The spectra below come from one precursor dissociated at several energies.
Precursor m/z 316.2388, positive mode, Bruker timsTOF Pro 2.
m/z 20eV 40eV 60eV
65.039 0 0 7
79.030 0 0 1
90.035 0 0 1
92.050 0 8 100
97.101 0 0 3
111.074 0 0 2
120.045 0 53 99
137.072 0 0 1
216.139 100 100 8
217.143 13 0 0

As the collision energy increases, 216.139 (C14H18NO+) gives way to 92.050 (C6H6N+) as the dominant ion.
Precursor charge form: [M+H]+. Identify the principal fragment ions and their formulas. 216.139 C14H18NO+, 120.045 C7H6NO+, 92.050 C6H6N+. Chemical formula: C19H29N3O. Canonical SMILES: CC1CCC(Nc2ccc(C(=O)N3CCN(C)CC3)cc2)CC1. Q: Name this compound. N-(4-methylcyclohexyl)-4-(4-methylpiperazine-1-carbonyl)aniline.
